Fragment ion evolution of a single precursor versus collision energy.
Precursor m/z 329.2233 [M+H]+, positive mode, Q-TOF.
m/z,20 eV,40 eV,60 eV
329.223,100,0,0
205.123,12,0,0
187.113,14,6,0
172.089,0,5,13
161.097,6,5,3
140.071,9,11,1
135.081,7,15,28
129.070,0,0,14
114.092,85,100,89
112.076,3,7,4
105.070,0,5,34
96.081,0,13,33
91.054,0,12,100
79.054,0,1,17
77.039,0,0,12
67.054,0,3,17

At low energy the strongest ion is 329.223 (C20H29N2O2+), but at high energy 91.054 (C7H7+) outgrows it.
1. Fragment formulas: 187.113 C13H15O+, 172.089 C12H12O+, 140.071 C7H10NO2+, 129.070 C10H9+, 114.092 C6H12NO+, 105.070 C8H9+, 96.081 C6H10N+, 91.054 C7H7+
2. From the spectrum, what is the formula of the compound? C20H28N2O2
3. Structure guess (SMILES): O=C(NCC1CCCCC1c1ccccc1)N1CC2COCC2C1
4. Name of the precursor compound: (3aR,6aS)-N-[(2-phenylcyclohexyl)methyl]-hexahydro-1H-furo[3,4-c]pyrrole-5-carboxamide
